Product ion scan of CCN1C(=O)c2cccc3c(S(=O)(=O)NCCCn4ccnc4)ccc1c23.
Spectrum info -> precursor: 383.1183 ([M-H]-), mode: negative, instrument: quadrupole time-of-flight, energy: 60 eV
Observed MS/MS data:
196.077 : 100 [C13H10NO-]
213.996 : 92 [C11H4NO2S-]
182.048 : 54
195.056 : 30
67.030 : 29 [C3H3N2-]
183.032 : 22
186.002 : 18 [C10H4NOS-]
168.045 : 12
167.037 : 7
212.072 : 4
215.005 : 4
158.007 : 3 [C9H4NS-]
64.969 : 2 [HO2S-]
243.035 : 2
Ion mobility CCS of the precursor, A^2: 193.2
